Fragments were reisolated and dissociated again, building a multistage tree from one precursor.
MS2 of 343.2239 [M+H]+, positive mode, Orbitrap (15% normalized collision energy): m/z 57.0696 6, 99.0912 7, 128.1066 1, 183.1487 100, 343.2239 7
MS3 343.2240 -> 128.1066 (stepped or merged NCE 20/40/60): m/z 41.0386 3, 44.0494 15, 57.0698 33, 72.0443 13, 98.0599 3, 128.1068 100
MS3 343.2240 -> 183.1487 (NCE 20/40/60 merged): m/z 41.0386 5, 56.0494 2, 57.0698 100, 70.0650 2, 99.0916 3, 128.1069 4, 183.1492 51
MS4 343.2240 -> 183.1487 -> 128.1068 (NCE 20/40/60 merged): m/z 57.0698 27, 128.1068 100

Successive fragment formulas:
C18H27N6O+ -(C11H13N5)-> C7H14NO+
C18H27N6O+ -(C8H8N4)-> C10H19N2O+ -(C3H5N)-> C7H14NO+
formula	C18H26N6O
smiles	Cc1ccc(-n2nnnc2CN2CCN(C(=O)C(C)(C)C)CC2)cc1
